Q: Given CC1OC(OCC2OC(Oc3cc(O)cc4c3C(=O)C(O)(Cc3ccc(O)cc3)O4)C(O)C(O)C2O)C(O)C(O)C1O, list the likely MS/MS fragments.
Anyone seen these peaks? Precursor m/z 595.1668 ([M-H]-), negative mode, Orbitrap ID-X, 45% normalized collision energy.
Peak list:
259.0597 100
269.0440 83
125.0240 55
287.0544 21
178.9980 18
151.0033 12
153.0189 9
243.0650 8
149.0241 5
205.0498 5
179.0345 4
201.0548 3
215.0704 3
180.0059 3
152.0110 2
